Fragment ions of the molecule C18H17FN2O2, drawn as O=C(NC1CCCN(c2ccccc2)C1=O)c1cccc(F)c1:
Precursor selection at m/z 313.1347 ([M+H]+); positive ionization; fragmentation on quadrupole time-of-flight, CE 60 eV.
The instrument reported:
m/z 74.016; i 74 | m/z 75.024; i 130 | m/z 77.040; i 123 | m/z 95.030; i 1000 | m/z 104.051; i 180 | m/z 106.066; i 93 | m/z 117.058; i 23 | m/z 118.066; i 30 | m/z 123.025; i 315 | m/z 123.037; i 44 | m/z 130.065; i 26 | m/z 144.082; i 102 | m/z 146.097; i 468
CCS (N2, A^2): 174.4
